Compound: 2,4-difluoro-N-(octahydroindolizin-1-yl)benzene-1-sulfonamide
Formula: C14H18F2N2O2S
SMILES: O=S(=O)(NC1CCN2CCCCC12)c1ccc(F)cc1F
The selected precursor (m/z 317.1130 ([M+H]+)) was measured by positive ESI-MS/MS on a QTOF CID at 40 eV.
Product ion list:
{96.0810, 0.68};
{97.0883, 0.32};
{112.0994, 0.09};
{122.0967, 0.09};
{124.1125, 1.00};
{317.1128, 0.40}
